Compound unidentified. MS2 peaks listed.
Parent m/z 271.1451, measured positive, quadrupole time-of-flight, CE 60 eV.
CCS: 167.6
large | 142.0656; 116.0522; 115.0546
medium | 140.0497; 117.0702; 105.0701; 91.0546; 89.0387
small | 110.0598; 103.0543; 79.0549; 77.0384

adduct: [M+H]+
neutral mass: 270.1368
formula: C16H18N2O2
rdbe: 9
groups: amide, benzene ring
smiles: c12ccccc1CCN(C(=O)Cc1c(C)noc1C)C2
